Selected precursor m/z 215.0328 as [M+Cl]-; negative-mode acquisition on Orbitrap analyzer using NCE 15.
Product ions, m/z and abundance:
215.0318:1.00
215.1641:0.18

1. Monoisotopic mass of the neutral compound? 180.0634
2. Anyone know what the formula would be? C6H12O6
3. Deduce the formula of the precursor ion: C6H12ClO6-
